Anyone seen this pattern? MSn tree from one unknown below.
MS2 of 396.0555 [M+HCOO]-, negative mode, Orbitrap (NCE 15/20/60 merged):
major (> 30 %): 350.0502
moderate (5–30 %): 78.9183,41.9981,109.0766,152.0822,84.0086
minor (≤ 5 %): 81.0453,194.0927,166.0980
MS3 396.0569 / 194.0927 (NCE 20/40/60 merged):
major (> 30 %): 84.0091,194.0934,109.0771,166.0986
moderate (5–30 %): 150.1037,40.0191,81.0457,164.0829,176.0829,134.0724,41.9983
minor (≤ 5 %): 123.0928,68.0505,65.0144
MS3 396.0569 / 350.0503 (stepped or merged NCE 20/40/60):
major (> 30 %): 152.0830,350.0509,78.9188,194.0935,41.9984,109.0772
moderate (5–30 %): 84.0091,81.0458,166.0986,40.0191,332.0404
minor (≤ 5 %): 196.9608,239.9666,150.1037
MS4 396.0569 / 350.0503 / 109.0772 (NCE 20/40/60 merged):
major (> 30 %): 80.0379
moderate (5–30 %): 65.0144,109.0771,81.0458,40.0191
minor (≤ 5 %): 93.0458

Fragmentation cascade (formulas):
C16H19BrN3O4-, minus C7H7BrO2 gives C9H12N3O2-
C16H19BrN3O4-, minus CH2O2 gives C15H17BrN3O2-, minus C9H8BrNO2 gives C6H9N2-
Q: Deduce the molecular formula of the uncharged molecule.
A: C15H18BrN3O2
Q: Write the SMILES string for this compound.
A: CCCc1cc(C(=O)NCC(O)c2cccc(Br)c2)n[nH]1
